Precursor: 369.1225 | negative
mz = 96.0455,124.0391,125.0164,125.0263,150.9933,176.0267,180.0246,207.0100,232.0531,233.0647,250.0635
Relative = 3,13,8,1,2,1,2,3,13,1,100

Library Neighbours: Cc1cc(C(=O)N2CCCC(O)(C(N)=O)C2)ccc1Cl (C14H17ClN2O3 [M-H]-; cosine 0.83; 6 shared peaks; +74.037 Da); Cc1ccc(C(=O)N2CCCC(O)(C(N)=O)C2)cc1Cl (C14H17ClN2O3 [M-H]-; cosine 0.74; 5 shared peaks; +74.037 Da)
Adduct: [M+HCOO]-
Neutral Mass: 324.1241
Formula: C16H21ClN2O3
Precursor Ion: C17H22ClN2O5-
Fragments: 250.0635 C13H13ClNO2-, 232.0531 C13H11ClNO-, 124.0391 C6H6NO2-
Smiles: c1(C)cc(Cl)ccc1C(=O)N1CCCC(O)(CC(=O)NC)C1
Instrument: Bruker timsTOF Pro 2
Collision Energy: 40 eV
Ccs: 182.6
